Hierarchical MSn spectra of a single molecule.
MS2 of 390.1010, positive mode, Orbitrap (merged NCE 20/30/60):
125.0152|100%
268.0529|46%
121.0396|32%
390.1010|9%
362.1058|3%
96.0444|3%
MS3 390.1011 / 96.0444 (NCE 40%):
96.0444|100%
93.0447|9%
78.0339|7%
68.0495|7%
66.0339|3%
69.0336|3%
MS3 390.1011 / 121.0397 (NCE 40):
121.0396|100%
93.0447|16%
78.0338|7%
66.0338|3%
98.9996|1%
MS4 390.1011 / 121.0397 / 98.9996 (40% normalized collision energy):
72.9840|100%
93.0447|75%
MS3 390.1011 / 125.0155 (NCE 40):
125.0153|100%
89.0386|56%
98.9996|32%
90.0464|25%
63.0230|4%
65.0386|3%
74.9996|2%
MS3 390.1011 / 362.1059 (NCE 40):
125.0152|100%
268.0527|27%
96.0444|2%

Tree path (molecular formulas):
C22H17ClN3O2+, minus C16H12ClNO gives C6H5N2O+
C22H17ClN3O2+, minus C15H11N3O2 gives C7H6Cl+
C22H17ClN3O2+, minus CO gives C21H17ClN3O+
{"adduct": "[M+H]+", "formula": "C22H16ClN3O2", "class": "Indoles and derivatives / N-alkylindoles", "smiles": "O=C(Nc1ccncc1)C(=O)c1cn(Cc2ccc(Cl)cc2)c2ccccc12", "name": "Indibulin"}
